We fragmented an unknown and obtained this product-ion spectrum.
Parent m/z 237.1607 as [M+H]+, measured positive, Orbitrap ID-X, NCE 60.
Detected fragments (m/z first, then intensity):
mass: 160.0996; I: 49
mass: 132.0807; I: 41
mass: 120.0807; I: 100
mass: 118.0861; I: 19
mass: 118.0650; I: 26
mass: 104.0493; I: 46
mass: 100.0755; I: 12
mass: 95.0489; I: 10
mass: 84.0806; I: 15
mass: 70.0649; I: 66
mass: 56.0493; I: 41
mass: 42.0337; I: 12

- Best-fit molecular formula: C13H20N2O2
- Connectivity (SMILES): OCC(O)CN1CCN(c2ccccc2)CC1
